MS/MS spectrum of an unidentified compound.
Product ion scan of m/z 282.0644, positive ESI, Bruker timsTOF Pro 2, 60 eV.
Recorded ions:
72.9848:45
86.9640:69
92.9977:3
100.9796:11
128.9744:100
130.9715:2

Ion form [M+H]+; neutral M computed as 282.0644 - 1.0073 = 281.0571.
39 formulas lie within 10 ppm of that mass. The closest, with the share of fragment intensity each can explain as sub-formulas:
C12H12ClN3O3 +1.4 ppm, 99%
C8H13FN3O5P -2.0 ppm, 99%
C11H12N3O4P +2.1 ppm, 99%
C7H13Cl2N7O +4.5 ppm, 99%
C8H16N3O4PS -9.9 ppm, 100%
Tied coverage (C12H12ClN3O3 / C8H16N3O4PS). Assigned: C12H12ClN3O3 | +1.4 ppm | RDBE 8
The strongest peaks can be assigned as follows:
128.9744 C5H2ClO2+, loss of C7H11N3O
100.9796 C4H2ClO+, loss of C8H11N3O2
92.9977 C5HO2+, loss of C7H12ClN3O
72.9848 C3H2Cl+, loss of C9H11N3O3
Here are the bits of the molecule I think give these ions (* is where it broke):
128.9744 *C(=O)c1ccoc1Cl
100.9796 *c1ccoc1Cl
92.9977 *C(=O)c1ccoc1*
Structure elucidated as c1(C)noc(C2CCN(C(=O)c3ccoc3Cl)C2)n1; its formula is C12H12ClN3O3.
